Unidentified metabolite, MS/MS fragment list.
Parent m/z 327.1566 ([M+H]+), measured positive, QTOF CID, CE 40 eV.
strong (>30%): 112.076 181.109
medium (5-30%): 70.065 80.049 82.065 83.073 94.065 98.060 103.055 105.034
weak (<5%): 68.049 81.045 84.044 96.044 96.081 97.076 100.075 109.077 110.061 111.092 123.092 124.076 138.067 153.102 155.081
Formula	C16H18N6O2
Rdbe	11
Smiles	c1ccc(-c2nnc(CN3CCOC(Cn4ccnn4)C3)o2)cc1
Name	4-[(5-phenyl-1,3,4-oxadiazol-2-yl)methyl]-2-[(1H-1,2,3-triazol-1-yl)methyl]morpholine
